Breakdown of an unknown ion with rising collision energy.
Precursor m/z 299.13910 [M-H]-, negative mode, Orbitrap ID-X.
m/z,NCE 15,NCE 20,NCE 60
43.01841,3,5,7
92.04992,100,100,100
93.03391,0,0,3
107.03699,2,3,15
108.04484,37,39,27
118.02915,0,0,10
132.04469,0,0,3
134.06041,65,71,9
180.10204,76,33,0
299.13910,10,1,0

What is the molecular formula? C17H20N2O3. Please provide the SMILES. CCOCCOc1ccccc1NC(=O)Nc1ccccc1.
